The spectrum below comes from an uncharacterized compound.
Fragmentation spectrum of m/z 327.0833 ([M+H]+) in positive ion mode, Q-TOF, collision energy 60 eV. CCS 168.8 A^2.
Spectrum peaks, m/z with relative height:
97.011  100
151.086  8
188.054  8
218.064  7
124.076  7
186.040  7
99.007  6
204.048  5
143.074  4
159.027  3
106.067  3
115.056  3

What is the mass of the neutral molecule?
326.0759
Major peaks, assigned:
218.064 C12H12NOS+; 204.048 C11H10NOS+; 188.054 C11H10NS+; 124.076 C7H10NO+; 106.067 C7H8N+; 97.011 C5H5S+
Fragment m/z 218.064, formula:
C12H12NOS+
Determine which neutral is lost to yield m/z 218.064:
C2H7NO2S
Composition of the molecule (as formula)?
C14H18N2O3S2
What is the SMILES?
COc1cc(NCc2ccsc2)ccc1S(=O)(=O)N(C)C
